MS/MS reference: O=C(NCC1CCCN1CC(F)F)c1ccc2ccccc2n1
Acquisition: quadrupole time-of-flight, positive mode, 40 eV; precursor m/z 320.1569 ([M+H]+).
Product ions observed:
74.040 6
92.031 7
94.046 40
120.062 16
128.050 37
134.078 41
146.078 2
148.094 100
156.045 7
173.072 6
Collision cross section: 174.8
